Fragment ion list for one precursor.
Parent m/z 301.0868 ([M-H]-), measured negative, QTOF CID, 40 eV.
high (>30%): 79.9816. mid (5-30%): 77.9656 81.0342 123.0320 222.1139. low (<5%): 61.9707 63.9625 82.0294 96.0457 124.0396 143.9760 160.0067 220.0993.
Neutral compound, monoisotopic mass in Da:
302.0936
Neutral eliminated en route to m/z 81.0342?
C7H12N2O4S
Neutral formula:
C12H18N2O5S
Substructures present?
amide; sulfonamide; furan
Structure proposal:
Cc1oc(S(N)(=O)=O)cc1C(=O)NC1(C)CCCOC1
